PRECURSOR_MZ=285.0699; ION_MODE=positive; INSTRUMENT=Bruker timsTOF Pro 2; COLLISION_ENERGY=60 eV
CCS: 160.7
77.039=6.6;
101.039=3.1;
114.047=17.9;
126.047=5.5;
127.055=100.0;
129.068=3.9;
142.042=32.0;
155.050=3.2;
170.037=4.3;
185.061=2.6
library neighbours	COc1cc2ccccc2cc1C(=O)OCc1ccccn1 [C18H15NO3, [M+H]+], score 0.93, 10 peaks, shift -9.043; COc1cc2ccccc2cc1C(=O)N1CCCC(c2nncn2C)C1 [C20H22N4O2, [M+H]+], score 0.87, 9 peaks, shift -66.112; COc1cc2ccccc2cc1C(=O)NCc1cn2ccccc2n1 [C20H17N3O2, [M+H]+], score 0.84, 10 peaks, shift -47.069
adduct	[M+H]+
neutral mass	284.0619
candidate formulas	C23H8 (+0.1 ppm), C15H12N2O2S (+2.4 ppm), C8H14F5O3P (+9.0 ppm); 45 CHNOPSFCl formulas within 10 ppm
formula	C15H12N2O2S
precursor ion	C15H13N2O2S+
fragments	170.037 C11H6O2+, 155.050 C11H7O+, 142.042 C10H6O+, 129.068 C10H9+, 127.055 C10H7+, 126.047 C10H6+, 114.047 C9H6+, 77.039 C6H5+
diagnostic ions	77.039 = phenyl
groups	amide, methoxy, benzene ring, thiazole
smiles	COc1cc2ccccc2cc1C(=O)Nc1nccs1
name	3-methoxy-N-(1,3-thiazol-2-yl)naphthalene-2-carboxamide
